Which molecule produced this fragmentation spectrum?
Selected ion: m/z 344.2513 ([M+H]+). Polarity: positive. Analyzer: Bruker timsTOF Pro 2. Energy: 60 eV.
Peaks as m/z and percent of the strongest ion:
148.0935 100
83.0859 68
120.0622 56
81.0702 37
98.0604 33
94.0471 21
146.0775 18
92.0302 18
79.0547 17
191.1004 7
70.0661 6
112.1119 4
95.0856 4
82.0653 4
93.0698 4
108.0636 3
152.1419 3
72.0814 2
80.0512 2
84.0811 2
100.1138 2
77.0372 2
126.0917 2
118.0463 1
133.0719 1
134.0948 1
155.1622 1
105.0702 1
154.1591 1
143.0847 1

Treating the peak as [M+H]+ leaves a neutral of 344.2513 - 1.0073 = 343.2440 Da.
Candidates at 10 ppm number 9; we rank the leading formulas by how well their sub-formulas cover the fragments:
C18H31F2N3O +1.5 ppm, 98%
C13H29N9O2 -1.2 ppm, 89%
C11H28F3N9 +6.0 ppm, 67%
C17H33N3O4 -9.0 ppm, 44%
Only C18H31F2N3O explains m/z 92.0302, assigning it to C3H4F2N+; C13H29N9O2 does not.
C18H31F2N3O (+1.5 ppm, RDBE 4) gives the best fit to the product ions.
Fragments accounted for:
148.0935 C7H12F2N+, loss of C11H20N2O
146.0775 C7H10F2N+, loss of C11H22N2O
120.0622 C5H8F2N+, loss of C13H24N2O
98.0604 C5H8NO+, loss of C13H24F2N2
94.0471 C3H6F2N+, loss of C15H26N2O
83.0859 C6H11+, loss of C12H21F2N3O
81.0702 C6H9+, loss of C12H23F2N3O
Structural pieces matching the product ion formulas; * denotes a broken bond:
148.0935 *C1CCN(CC(F)F)CC1
146.0775 *C1CCN(CC(F)F)CC1
98.0604 *C(=O)N(*)CC1CC1
83.0859 *C1CCCCC1
Assigned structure C1CN(CC(F)F)CCC1NC(=O)N(CC1CC1)C1CCCCC1; molecular formula C18H31F2N3O.
